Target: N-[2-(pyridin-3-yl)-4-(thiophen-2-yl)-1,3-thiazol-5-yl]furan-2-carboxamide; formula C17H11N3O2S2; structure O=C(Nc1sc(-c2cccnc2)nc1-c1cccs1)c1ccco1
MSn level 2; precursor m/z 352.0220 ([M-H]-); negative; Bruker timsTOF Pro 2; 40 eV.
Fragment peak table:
126.9856:5
135.0020:4
138.9668:5
152.9709:6
192.0571:2
212.0279:2
224.0281:8
256.0000:6
257.0089:100
283.9948:3
352.0207:19
CCS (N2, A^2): 190.0
